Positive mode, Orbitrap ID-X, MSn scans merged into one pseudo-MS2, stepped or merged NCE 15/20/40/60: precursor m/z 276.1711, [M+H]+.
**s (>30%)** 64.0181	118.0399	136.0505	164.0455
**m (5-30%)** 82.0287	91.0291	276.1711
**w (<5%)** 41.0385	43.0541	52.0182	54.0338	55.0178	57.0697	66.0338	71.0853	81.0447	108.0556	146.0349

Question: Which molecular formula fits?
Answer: C15H21N3O2
Question: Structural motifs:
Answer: ester; pyrimidine
Question: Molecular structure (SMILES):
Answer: CCCCC(CC)COC(=O)c1ncnc2[nH]ccc12
